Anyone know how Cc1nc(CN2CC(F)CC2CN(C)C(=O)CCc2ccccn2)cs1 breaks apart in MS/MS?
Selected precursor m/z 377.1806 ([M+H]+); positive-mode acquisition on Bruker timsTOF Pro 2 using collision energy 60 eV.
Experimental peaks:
134.0604 64
112.0220 16
106.0655 100
78.0341 12
70.9954 6
CCS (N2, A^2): 183.0
